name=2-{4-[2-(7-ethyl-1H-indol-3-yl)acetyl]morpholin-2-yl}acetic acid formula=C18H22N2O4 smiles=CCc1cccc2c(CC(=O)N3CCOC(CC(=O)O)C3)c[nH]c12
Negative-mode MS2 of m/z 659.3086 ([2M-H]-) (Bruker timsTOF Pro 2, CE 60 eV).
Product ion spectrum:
up to 5%: 158.097 [C11H12N-], 255.150 [C16H19N2O-], 198.128, 100.077 [C5H10NO-]
5 to 30%: 184.076 [C12H10NO-], 202.087, 245.129 [C14H17N2O2-], 156.082 [C11H10N-]
over 30%: 285.161 [C17H21N2O2-], 144.066 [C6H10NO3-], 329.150 [C18H21N2O4-]
Collision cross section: 250.2
